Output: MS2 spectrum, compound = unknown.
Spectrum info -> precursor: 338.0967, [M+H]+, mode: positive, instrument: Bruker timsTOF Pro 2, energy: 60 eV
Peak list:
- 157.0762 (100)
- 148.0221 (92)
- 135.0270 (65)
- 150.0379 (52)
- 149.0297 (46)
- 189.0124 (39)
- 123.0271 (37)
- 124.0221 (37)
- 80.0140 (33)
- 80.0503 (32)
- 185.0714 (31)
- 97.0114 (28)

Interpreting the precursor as [M+H]+ gives M = 338.0967 - 1.0073, i.e. 337.0894 Da.
Candidate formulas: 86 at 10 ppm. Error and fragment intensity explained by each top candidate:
C15H16FN3O3S -0.6 ppm, 100%
C9H17FN7O2PS +2.4 ppm, 100%
C18H15N3O2S +2.7 ppm, 100%
Parsimony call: C18H15N3O2S (+2.7 ppm, RDBE 13) beats C15H16FN3O3S, which covers the fragments equally but needs more heteroatom kinds.
Annotated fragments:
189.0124 C9H5N2OS+, loss of C9H11NO
185.0714 C11H9N2O+, loss of C7H7NOS
97.0114 C5H5S+, loss of C13H11N3O2
80.0140 C4H2NO+, loss of C14H14N2OS
Which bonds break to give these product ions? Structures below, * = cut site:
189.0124 *n1nc(-c2ccc(C)s2)ccc1=O
97.0114 *c1ccc(C)s1
The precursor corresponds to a C18H15N3O2S species with structure n1(CCOc2cccc(C#N)c2)nc(-c2ccc(C)s2)ccc1=O.
